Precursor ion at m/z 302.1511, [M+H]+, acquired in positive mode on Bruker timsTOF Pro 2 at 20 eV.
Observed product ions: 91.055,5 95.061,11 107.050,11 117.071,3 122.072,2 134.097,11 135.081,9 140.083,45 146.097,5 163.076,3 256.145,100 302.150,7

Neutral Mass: 301.1426
Formula: C16H19N3O3
Groups: carboxylic acid; amide; benzene ring; pyrazole
Smiles: CCC(NC(=O)Cn1cc(C)cn1)(C(=O)O)c1ccccc1
